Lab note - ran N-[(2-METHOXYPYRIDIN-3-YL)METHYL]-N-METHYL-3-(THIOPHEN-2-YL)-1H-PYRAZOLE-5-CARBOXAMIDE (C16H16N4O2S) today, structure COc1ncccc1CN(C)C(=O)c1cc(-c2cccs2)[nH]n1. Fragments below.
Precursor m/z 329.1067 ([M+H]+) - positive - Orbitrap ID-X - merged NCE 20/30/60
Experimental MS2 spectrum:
LARGE [>30%]: 110.0596 [C6H8NO+] / 122.0597 [C7H8NO+]
MEDIUM [5-30%]: 92.0491 [C6H6N+] / 94.0647 [C6H8N+] / 220.0540 [C10H10N3OS+] / 298.0647 [C15H12N3O2S+] / 329.1068 [C16H17N4O2S+]
SMALL [<5%]: 65.0382
